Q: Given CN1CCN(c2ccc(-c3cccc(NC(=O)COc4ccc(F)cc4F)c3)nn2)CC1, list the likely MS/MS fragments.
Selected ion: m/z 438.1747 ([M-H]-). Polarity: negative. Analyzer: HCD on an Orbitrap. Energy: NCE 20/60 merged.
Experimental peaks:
129.0154 ... 0.872
255.0804 ... 0.615
390.1736 ... 1.000
